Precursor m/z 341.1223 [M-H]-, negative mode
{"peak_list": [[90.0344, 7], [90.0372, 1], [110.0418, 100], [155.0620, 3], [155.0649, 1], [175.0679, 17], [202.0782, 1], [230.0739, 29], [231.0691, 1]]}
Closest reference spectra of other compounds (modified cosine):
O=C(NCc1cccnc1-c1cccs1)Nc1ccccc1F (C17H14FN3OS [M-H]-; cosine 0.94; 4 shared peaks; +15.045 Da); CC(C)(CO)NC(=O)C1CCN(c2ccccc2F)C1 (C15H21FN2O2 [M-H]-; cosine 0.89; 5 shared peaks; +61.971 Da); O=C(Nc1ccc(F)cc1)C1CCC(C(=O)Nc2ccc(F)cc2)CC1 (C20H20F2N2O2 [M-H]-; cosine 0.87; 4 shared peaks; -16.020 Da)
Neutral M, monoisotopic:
342.1292
Formula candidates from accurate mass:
C20H20ClFN2 (-1.0 ppm), C18H16F2N4O (+1.0 ppm), C16H18N6OS (+9.6 ppm); 71 CHNOPSFCl formulas within 10 ppm
State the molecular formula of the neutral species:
C18H16F2N4O
Report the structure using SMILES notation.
Cc1nccn1-c1ccc(CNC(=O)Nc2ccccc2F)cc1F
Instrument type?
Bruker timsTOF Pro 2
CE:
20/40/60 eV combined
CCS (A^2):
186.1
